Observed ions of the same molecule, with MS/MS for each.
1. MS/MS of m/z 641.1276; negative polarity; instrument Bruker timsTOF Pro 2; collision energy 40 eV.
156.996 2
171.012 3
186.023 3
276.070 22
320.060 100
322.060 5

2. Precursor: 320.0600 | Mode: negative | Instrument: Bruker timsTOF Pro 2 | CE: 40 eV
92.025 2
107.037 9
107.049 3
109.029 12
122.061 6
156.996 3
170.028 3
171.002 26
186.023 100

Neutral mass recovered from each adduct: 321.0674 from 641.1276 as [2M-H]-; 321.0673 from 320.0600 as [M-H]-.
Question: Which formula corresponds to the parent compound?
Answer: C15H15NO5S
Question: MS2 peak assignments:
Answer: from the [2M-H]- precursor, 320.060 C15H14NO5S-, 276.070 C14H14NO3S-, 186.023 C7H8NO3S-
Question: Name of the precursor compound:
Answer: 4-[(3-methoxybenzenesulfonamido)methyl]benzoic acid
Question: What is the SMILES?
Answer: COc1cccc(S(=O)(=O)NCc2ccc(C(=O)O)cc2)c1
